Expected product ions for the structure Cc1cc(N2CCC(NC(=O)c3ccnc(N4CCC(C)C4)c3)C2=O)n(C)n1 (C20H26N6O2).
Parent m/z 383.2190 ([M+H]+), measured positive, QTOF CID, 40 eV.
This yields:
"m/z","相対強度","帰属"
"124.088","794","C6H10N3+"
"134.097","272",""
"150.104","661","C8H12N3+"
"152.119","132","C8H14N3+"
"161.108","751","C10H13N2+"
"189.103","601","C11H13N2O+"
"204.150","135","C12H18N3+"
"206.130","350","C11H16N3O+"
"232.145","963","C13H18N3O+"
"244.145","999","C14H18N3O+"
"383.220","271","C20H27N6O2+"
